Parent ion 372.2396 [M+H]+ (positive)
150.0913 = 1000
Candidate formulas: C20H29N5O2 (+0.5 ppm), C15H30ClN9 (+2.8 ppm), C19H34ClN3O2 (-4.4 ppm); 16 CHNOPSFCl formulas within 5 ppm. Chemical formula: C20H29N5O2. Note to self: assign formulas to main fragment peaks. 150.0913 C9H12NO+. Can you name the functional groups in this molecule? amide, pyrrolidine, imidazole. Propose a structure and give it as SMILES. CC(=O)NCC1CN(C(=O)c2ccn(C(C)C)c2C)CC1c1cncn1C. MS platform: Orbitrap ID-X. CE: NCE 30%.
